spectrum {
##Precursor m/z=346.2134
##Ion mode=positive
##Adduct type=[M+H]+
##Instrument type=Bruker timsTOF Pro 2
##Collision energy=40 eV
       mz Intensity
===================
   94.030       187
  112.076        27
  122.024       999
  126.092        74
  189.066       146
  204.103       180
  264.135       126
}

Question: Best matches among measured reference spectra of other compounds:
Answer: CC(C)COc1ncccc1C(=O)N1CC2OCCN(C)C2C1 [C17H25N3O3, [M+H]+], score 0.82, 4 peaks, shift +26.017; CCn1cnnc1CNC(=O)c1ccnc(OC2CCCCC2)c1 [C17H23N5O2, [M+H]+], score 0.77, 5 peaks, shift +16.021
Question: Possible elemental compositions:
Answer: C11H29ClFN7O2 (+1.7 ppm), C19H27N3O3 (+2.6 ppm), C24H27NO (-9.1 ppm); 27 CHNOPSFCl formulas within 10 ppm
Question: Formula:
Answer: C19H27N3O3
Question: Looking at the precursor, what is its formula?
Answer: C19H28N3O3+
Question: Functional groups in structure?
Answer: amide, tertiary amine, pyridine, morpholine, pyrrolidine
Question: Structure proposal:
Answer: CN1CCOC2CN(C(=O)c3ccnc(OC4CCCCC4)c3)CC21
